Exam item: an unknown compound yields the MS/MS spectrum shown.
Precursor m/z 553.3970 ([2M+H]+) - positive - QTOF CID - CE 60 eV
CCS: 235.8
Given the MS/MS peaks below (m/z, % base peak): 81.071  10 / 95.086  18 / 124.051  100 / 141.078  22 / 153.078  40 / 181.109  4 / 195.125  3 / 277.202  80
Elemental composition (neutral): C15H24N4O
Output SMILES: CCn1ncc(C(=O)N2CCCC2C2CCCCC2)n1
